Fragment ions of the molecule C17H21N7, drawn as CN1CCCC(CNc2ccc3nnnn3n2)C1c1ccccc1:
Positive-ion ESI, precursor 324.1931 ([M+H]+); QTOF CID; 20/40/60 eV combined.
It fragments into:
91.054 100 C7H7+
115.054 33 C9H7+
117.069 36 C9H9+
129.070 45 C10H9+
131.084 47
168.081 30 C12H10N+
186.128 66 C13H16N+
188.143 39 C13H18N+
195.092 56
237.139 42
251.155 33
324.193 63 C17H22N7+
CCS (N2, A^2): 178.9
